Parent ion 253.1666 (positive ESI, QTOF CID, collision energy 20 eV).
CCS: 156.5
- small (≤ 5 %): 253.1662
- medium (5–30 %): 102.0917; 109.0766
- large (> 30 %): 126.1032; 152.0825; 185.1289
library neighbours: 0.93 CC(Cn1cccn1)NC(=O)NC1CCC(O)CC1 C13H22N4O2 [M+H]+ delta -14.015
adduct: [M+H]+
candidate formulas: C9H21FN4O3 (-1.8 ppm), C12H20N4O2 (+2.8 ppm), C10H25N2O3P (-3.8 ppm), C11H24O6 (+8.1 ppm); 6 CHNOPSFCl formulas within 10 ppm
formula: C12H20N4O2
fragments: 185.1289 C9H17N2O2+; 152.0825 C7H10N3O+; 126.1032 C6H12N3+; 109.0766 C6H9N2+; 102.0917 C5H12NO+
rdbe: 5
smiles: CC(Cn1cccn1)NC(=O)NCC1CCOC1
name: 1-[(oxolan-3-yl)methyl]-3-[1-(1H-pyrazol-1-yl)propan-2-yl]urea
